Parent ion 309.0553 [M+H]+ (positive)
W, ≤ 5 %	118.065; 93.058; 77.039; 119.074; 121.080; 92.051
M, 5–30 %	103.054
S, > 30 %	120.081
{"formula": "C15H14Cl2N2O", "smiles": "CC(Nc1ccccc1)C(=O)Nc1ccc(Cl)cc1Cl", "instrument": "Bruker timsTOF Pro 2", "collision_energy": "40 eV", "ccs": "167.1"}
